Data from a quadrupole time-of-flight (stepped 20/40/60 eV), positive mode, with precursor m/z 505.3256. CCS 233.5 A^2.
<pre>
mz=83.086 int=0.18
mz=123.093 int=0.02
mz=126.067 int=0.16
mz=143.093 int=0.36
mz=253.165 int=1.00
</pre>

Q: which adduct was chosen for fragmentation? [2M+H]+
Formula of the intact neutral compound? C12H20N4O2
For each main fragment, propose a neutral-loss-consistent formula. 253.165 C12H21N4O2+; 143.093 C5H11N4O+; 83.086 C6H11+
Which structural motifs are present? amide
Molecular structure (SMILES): O=C(NCCCc1n[nH]c(=O)[nH]1)C1CCCCC1
